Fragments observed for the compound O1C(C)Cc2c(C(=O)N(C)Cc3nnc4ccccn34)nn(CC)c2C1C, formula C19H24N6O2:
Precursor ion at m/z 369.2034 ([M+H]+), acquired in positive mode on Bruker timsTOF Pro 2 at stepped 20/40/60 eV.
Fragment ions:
78.0338 | 8; 132.0561 | 100; 135.0559 | 13; 163.0872 | 20; 207.1135 | 34; 369.2039 | 20
Ion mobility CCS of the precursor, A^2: 195.1
